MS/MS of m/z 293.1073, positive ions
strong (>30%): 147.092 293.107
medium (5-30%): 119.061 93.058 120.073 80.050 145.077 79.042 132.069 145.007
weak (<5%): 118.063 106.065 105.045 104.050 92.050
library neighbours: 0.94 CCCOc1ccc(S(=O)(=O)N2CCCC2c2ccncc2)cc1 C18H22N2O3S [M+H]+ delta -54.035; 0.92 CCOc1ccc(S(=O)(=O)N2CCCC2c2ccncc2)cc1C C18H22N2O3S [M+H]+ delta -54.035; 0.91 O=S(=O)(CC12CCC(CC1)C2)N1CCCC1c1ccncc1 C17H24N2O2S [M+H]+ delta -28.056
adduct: [M+H]+
candidate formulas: C10H17FN4O3S (-1.8 ppm), C13H16N4O2S (+2.1 ppm), C8H11F3N8O (-2.6 ppm), C15H14F2N2O2 (-7.9 ppm), C14H17N2O3P (+8.0 ppm); 39 CHNOPSFCl formulas within 10 ppm
formula: C13H16N4O2S
smiles: Cn1cc(S(=O)(=O)N2CCCC2c2ccncc2)cn1
instrument: Bruker timsTOF Pro 2
collision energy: 20/40/60 eV combined
ccs: 169.5
